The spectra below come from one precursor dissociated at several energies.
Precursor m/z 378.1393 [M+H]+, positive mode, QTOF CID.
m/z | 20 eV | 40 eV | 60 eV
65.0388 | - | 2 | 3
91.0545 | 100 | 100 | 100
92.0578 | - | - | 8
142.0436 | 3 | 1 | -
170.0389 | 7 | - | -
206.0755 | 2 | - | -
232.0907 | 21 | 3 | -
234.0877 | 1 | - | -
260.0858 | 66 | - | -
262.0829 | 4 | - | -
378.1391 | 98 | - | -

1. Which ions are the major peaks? 260.0858 C13H14N3OS+, 232.0907 C12H14N3S+, 91.0545 C7H7+
2. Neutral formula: C20H19N5OS
3. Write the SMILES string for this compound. Cc1nnc(SC(C)C(=O)Nc2cccc(C#N)c2)n1Cc1ccccc1
4. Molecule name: 2-[(4-benzyl-5-methyl-4H-1,2,4-triazol-3-yl)sulfanyl]-N-(3-cyanophenyl)propanamide
